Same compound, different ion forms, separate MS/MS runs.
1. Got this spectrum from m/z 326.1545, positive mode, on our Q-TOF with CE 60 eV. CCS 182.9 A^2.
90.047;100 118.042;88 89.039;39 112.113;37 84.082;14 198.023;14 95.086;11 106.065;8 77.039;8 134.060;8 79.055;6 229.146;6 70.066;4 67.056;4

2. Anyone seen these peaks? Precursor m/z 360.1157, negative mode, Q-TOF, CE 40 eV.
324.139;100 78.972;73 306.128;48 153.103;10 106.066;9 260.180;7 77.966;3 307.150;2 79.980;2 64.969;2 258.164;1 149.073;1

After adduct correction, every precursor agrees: 325.1472 from 326.1545 as [M+H]+; 325.1463 from 360.1157 as [M+Cl]-.
formula	C15H23N3O3S
fragments	from the [M+H]+ precursor, 198.023 C8H8NO3S+, 112.113 C7H14N+, 90.047 C7H6+, 89.039 C7H5+, 84.082 C5H10N+
smiles	CC(N)C1CCCCN1C(=O)c1cccc(CS(N)(=O)=O)c1
